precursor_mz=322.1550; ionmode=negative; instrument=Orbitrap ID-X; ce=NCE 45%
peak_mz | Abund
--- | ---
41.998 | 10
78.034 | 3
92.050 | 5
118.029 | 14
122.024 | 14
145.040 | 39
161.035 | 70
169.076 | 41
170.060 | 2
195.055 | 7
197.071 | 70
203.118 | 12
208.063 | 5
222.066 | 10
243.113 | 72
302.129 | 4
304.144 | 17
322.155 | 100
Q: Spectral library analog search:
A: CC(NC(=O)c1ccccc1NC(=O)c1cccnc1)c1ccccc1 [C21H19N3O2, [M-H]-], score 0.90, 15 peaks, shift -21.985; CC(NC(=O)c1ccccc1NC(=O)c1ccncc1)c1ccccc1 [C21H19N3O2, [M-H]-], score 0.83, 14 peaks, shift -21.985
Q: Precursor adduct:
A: [M-H]-
Q: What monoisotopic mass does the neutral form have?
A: 323.1634
Q: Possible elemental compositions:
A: C9H19F2N9O2 (-2.2 ppm), C12H26FN5S2 (+2.8 ppm), C19H21N3O2 (-3.4 ppm), C17H20F3N3 (+4.2 ppm); 15 CHNOPSFCl formulas within 5 ppm
Q: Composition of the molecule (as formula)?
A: C19H21N3O2
Q: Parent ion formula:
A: C19H20N3O2-
Q: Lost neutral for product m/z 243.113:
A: C5H5N
Q: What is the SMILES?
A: O=C(Nc1ccccc1C(=O)NC1CCCCC1)c1ccncc1
